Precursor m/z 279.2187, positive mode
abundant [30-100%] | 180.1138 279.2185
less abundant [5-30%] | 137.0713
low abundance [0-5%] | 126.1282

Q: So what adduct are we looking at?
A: [M+H]+
Q: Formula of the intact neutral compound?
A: C15H26N4O
Q: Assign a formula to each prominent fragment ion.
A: 180.1138 C9H14N3O+; 137.0713 C7H9N2O+
Q: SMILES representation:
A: Cc1nn(C)c(C)c1C(=O)NCCN1CCCCC1C
Q: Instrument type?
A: Bruker timsTOF Pro 2
Q: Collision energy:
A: 20 eV
Q: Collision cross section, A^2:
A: 168.7
